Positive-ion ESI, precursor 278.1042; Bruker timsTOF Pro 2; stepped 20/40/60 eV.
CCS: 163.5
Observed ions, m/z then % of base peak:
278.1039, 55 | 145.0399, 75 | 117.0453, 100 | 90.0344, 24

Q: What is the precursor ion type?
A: [M+H]+
Q: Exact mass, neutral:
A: 277.0964
Q: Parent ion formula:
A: C15H12N5O+
Q: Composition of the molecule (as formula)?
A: C15H11N5O
Q: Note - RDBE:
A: 13
Q: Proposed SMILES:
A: O=C(Nc1nc2ccccc2[nH]1)c1cc2cccn2cn1
